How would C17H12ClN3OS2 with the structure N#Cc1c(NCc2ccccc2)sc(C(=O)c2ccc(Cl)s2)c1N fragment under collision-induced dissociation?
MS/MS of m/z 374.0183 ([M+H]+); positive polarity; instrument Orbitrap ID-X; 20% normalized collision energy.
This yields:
m/z  abundance %
91.0541  23
144.9509  14
256.0536  100
374.0180  71
